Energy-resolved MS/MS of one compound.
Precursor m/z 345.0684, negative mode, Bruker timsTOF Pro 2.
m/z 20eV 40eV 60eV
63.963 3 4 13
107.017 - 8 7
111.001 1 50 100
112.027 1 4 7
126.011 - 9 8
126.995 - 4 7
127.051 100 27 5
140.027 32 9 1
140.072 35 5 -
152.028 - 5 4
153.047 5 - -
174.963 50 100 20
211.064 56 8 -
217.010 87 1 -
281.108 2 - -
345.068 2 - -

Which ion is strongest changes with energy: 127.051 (C5H7N2O2-) at the low end, 111.001 (C6H4Cl-) at the high end.
Adduct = [M-H]-
Formula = C14H19ClN2O4S
Smiles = CNC(=O)C(C)NC(=O)C(C)(C)S(=O)(=O)c1ccc(Cl)cc1
